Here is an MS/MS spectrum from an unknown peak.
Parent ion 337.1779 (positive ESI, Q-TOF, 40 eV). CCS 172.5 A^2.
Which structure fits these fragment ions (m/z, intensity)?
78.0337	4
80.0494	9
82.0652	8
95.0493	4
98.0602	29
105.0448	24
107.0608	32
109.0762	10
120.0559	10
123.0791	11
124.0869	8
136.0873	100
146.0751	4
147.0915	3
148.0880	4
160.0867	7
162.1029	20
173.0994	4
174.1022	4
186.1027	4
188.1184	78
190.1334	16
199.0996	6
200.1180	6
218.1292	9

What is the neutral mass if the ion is [M+H]+? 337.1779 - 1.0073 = 336.1706 Da.
10 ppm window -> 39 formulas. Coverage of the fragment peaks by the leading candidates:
C15H21FN6O2 -1.1 ppm, 100%
C18H20N6O +2.3 ppm, 98%
C15H24N6OS -7.8 ppm, 100%
Candidate C18H20N6O preferred (+2.3 ppm, RDBE 12); candidates such as C15H21FN6O2 achieve the same coverage only with more heteroatom kinds.
What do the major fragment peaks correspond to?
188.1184 C11H14N3+, loss of C7H7N3O
162.1029 C9H12N3+, loss of C9H9N3O
136.0873 C7H10N3+, loss of C11H11N3O
107.0608 C6H7N2+, loss of C12H14N4O
105.0448 C6H5N2+, loss of C12H16N4O
These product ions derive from Cc1cnc(C)c(N2CCC(c3nc(-c4ccccn4)no3)CC2)n1, molecular formula C18H20N6O.
